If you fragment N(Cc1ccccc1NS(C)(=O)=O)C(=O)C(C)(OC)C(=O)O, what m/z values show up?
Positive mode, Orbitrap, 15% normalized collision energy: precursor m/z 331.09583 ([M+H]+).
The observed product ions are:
> 184.04248(100%)
> 285.09019(51%)
> 331.09506(17%)
> 252.11010(11%)
> 160.06023(6%)
> 206.10487(5%)
> 149.07069(4%)
> 114.05484(3%)
